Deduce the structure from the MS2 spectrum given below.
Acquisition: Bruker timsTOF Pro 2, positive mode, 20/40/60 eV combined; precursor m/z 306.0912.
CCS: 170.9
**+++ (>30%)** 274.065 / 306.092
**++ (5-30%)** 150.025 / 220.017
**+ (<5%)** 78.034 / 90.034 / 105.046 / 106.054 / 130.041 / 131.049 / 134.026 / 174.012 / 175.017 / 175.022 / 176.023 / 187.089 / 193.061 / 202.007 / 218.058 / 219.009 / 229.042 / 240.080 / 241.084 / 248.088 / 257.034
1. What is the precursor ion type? [M+H]+
2. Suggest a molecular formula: C14H15N3O3S
3. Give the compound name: methyl 7-methyl-2-[(2-methylprop-2-en-1-yl)sulfanyl]-4-oxo-3H,4H-pyrido[2,3-d]pyrimidine-5-carboxylate
4. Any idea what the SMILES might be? c1(=O)[nH]c(SCC(=C)C)nc2nc(C)cc(C(=O)OC)c12
